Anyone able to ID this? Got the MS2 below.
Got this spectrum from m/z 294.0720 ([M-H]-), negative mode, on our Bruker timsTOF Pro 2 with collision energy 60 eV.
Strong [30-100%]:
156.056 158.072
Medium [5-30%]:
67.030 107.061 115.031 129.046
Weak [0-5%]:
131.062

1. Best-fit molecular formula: C13H14FN3O2S
2. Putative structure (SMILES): O=S(=O)(CC1(F)CC1)Nc1cccc(-n2ccnc2)c1
